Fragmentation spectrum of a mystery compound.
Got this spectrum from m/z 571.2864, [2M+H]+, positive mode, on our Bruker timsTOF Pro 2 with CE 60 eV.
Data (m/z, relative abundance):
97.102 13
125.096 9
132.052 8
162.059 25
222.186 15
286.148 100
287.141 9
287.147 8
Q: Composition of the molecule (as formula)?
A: C14H23NO3S
Q: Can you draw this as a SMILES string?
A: CC1(C)CCCC1C(=O)N1CC(C2CS(=O)(=O)C2)C1
